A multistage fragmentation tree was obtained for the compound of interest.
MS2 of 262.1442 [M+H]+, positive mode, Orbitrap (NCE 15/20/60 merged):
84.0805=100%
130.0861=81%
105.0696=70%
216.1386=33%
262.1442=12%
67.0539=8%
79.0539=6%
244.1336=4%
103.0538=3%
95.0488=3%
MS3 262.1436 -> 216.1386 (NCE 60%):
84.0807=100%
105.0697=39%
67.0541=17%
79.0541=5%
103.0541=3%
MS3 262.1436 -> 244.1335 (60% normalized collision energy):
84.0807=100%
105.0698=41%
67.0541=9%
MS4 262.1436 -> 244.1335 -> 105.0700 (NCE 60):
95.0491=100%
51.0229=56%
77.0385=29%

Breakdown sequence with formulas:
C15H20NO3+ -(CH2O2)-> C14H18NO+
C15H20NO3+ -(H2O)-> C15H18NO2+ -(C7H9NO2)-> C8H9+
Elemental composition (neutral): C15H19NO3
Give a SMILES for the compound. Cc1cccc(CC(=O)NC2(C(=O)O)CCCC2)c1
